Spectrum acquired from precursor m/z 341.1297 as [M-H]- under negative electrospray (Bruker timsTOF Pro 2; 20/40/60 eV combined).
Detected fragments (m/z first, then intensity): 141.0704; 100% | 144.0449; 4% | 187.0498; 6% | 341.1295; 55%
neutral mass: 342.1368
candidate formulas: C22H18N2O2 (+0.4 ppm), C15H23F4O2P (-0.6 ppm), C9H23ClN8O2S (+4.8 ppm), C11H26N4O4S2 (-7.5 ppm), C9H20F2N8O2S (-8.3 ppm); 65 CHNOPSFCl formulas within 10 ppm
formula: C22H18N2O2
precursor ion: C22H17N2O2-
smiles: O=C(NCCc1cccc2ccccc12)c1ccc(-c2cnco2)cc1
